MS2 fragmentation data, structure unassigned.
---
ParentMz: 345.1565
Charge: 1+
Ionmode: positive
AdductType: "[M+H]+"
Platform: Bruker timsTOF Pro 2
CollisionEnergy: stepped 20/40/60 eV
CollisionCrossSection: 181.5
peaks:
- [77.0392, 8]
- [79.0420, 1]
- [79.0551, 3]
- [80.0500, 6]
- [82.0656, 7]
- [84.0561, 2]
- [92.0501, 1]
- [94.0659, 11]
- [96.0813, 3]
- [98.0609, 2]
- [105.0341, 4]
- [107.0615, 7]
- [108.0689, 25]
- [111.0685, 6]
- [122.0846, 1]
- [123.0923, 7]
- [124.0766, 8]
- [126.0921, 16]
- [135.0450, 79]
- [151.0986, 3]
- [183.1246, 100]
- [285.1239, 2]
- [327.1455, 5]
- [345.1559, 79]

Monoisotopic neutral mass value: 344.1485. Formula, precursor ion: C17H21N4O4+. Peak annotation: 183.1246 C8H15N4O+, 135.0450 C8H7O2+, 126.0921 C7H12NO+, 124.0766 C7H10NO+, 108.0689 C6H8N2+, 107.0615 C6H7N2+, 94.0659 C6H8N+, 77.0392 C6H5+. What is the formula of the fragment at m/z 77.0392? C6H5+. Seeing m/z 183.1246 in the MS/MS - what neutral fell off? C9H6O3. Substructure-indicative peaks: 135.0450 = methylenedioxybenzyl or methoxybenzoyl, 77.0392 = phenyl. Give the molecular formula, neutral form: C17H20N4O4. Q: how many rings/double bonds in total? 10. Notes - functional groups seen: amide, methoxy, benzene ring, pyrrolidine. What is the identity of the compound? 2-(1,3-dioxaindan-5-yl)-1-[(3S,4S)-3-methoxy-4-(1-methyl-1H-1,2,3-triazol-4-yl)pyrrolidin-1-yl]ethan-1-one. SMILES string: c12ccc(CC(=O)N3CC(OC)C(c4cn(C)nn4)C3)cc1OCO2.
